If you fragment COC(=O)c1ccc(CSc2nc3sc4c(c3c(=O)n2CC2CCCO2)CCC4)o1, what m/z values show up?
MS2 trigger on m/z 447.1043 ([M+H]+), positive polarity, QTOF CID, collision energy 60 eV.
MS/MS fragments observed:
-----
111.044 ... 100
139.040 ... 87
79.018 ... 53
165.025 ... 20
83.049 ... 19
249.015 ... 15
207.989 ... 8
68.026 ... 6
225.015 ... 5
224.007 ... 3
137.030 ... 3
81.033 ... 2
-----
